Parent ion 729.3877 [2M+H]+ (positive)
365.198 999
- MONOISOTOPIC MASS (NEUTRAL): 364.1899
- State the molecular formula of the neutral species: C21H24N4O2
- Which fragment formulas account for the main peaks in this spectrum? 365.198 C21H25N4O2+
- Instrument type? Bruker timsTOF Pro 2
- CE: 20 eV
- CCS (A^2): 270.6
